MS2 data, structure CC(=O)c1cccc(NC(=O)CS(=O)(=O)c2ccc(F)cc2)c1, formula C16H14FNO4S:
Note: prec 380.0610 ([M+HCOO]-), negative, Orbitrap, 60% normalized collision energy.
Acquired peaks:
> 30 %: 63.962	78.985	173.007	198.986. 5–30 %: 111.025	134.061	157.984. ≤ 5 %: 151.019.
